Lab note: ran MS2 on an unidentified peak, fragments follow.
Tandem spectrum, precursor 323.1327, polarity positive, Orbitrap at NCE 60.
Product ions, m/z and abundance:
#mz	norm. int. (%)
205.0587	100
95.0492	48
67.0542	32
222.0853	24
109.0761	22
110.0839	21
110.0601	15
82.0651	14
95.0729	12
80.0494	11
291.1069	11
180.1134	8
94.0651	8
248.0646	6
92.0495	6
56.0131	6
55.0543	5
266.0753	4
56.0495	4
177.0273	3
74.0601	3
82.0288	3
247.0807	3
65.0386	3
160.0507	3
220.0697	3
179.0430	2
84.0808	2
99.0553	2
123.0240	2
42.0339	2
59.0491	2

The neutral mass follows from [M+H]+ as 323.1327 - 1.0073 = 322.1254 Da.
Of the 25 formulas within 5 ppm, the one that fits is C12H17F3N4O3 (+0.5 ppm, RDBE 5).
Interpreting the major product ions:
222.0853 C8H11F3N3O+, loss of C4H7NO2
205.0587 C8H8F3N2O+, loss of C4H10N2O2
109.0761 C6H9N2+, loss of C6H9F3N2O3
95.0492 C6H7O+, loss of C6H11F3N4O2
67.0542 C5H7+, loss of C7H11F3N4O3
The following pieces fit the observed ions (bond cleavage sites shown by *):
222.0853 *N1CCC(c2nnc(C(F)(F)F)o2)CC1
205.0587 *CCC(CC*)c1nnc(C(F)(F)F)o1
Best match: COCCNC(=O)N1CCC(c2nnc(C(F)(F)F)o2)CC1 [C12H17F3N4O3]
